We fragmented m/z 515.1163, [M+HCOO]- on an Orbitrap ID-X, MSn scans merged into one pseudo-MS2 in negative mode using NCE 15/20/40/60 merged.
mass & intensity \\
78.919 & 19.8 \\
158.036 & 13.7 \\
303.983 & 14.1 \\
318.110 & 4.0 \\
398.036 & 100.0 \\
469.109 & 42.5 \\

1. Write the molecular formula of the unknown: C20H23BrN8O
2. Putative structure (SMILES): O=C(Nc1cccc(Nc2ncc(Br)c(NCCc3cnc[nH]3)n2)c1)N1CCCC1
